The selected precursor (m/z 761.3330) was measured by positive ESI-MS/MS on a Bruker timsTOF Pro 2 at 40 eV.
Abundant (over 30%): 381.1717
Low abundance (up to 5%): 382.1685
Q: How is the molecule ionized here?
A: [2M+H]+
Q: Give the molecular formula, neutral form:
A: C24H20N4O
